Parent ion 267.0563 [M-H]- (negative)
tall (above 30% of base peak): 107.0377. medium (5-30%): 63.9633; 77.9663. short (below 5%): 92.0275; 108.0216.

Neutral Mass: 268.0630
Formula: C10H12N4O3S
Precursor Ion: C10H11N4O3S-
Smiles: O(Cc1ncnn1C)c1ccc(S(N)(=O)=O)cc1
Instrument: Bruker timsTOF Pro 2
Collision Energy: 60 eV
Ccs: 164.0
